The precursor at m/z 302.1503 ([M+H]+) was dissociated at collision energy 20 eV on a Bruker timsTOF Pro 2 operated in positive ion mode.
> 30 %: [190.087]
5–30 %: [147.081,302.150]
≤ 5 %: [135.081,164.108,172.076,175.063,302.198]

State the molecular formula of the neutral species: C16H19N3O3. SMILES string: COc1cccc2c1CCN(C(=O)Nc1c(C)noc1C)C2.
